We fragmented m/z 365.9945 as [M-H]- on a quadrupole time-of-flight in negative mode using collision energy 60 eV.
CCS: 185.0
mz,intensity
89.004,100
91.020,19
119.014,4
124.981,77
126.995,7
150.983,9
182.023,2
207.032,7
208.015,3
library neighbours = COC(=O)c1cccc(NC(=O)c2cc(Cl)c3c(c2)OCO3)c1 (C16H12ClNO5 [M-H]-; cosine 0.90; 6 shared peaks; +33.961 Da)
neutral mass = 367.0014
formula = C16H11Cl2NO5
fragments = 126.995 C6H4ClO-; 124.981 C6H2ClO-; 119.014 C7H3O2-; 91.020 C6H3O-; 89.004 C6HO-
smiles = COC(=O)c1cc(NC(=O)c2cc(Cl)c3c(c2)OCO3)ccc1Cl
